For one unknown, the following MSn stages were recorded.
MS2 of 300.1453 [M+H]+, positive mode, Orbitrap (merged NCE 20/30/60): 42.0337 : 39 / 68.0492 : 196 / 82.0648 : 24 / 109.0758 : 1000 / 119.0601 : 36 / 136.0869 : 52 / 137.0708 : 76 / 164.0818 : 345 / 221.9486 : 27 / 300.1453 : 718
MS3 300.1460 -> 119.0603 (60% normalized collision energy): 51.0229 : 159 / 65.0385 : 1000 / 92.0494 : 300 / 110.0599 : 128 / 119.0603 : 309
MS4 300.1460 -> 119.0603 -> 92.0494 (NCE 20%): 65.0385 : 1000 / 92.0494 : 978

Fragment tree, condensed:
C15H18N5O2+ -(C8H11N3O2)-> C7H7N2+ -(CHN)-> C6H6N+
Formula: C15H17N5O2
Smiles: O=C(Cc1cn(C)nc1C)Nc1cn(C)nc1-c1ccco1
